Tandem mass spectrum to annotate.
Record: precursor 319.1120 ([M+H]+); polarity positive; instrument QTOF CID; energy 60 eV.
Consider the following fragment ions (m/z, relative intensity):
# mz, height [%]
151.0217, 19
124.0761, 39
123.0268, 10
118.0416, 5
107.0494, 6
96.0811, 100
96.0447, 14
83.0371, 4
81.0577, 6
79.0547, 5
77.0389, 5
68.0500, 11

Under [M+H]+, neutral M equals 319.1120 - 1.0073 = 318.1047 Da.
66 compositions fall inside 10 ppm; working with C16H18N2O3S (+2.9 ppm; RDBE 9).
Main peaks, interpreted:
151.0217 C8H7OS+, loss of C8H12N2O2
124.0761 C7H10NO+, loss of C9H9NO2S
123.0268 C7H7S+, loss of C9H12N2O3
118.0416 C8H6O+, loss of C8H13N2O2S
107.0494 C7H7O+, loss of C9H12N2O2S
96.0811 C6H10N+, loss of C10H9NO3S
96.0447 C5H6NO+, loss of C11H13NO2S
81.0577 C5H7N+, loss of C11H12NO3S
68.0500 C4H6N+, loss of C12H13NO3S
Q: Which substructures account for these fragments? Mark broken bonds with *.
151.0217 *C1CSc2ccccc2O1
124.0761 *C1CC(=O)N(C2CC2)C1
123.0268 *CSc1ccccc1*
68.0500 *CN(*)C1CC1
In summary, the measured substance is O=C(NC1CC(=O)N(C2CC2)C1)C1CSc2ccccc2O1, of composition C16H18N2O3S.
